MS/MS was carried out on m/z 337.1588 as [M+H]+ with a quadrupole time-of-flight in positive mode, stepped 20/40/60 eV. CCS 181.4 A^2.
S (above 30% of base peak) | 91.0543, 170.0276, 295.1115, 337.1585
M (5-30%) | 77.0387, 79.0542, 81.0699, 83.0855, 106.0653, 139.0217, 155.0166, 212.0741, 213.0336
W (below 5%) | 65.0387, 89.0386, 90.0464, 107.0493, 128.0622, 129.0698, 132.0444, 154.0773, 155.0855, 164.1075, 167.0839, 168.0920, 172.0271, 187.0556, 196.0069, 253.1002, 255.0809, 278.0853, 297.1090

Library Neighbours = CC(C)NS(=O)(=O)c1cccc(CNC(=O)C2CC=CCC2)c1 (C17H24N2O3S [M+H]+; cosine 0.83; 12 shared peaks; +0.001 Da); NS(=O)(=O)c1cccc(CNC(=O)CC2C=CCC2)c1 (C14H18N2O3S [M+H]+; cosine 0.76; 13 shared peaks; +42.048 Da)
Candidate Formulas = C15H18F2N6O (+1.5 ppm), C17H24N2O3S (+2.3 ppm), C14H22F6O2 (-2.6 ppm); 51 CHNOPSFCl formulas within 10 ppm
Formula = C17H24N2O3S
Fragments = 295.1115 C14H19N2O3S+, 170.0276 C7H8NO2S+, 91.0543 C7H7+
Name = 2-(cyclopent-2-en-1-yl)-N-({3-[(propan-2-yl)sulfamoyl]phenyl}methyl)acetamide
Smiles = C1=CC(CC(=O)NCc2cccc(S(=O)(=O)NC(C)C)c2)CC1
